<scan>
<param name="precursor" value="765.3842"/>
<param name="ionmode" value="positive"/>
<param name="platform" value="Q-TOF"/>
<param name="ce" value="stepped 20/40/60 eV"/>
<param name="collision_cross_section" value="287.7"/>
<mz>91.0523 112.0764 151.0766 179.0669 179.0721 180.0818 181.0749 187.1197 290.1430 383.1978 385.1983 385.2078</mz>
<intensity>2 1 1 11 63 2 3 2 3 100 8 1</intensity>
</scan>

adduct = [2M+H]+
formula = C22H26N2O4
smiles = COc1cc(C(=O)N2CCC(C(=O)Nc3ccccc3)CC2)cc(OC)c1C
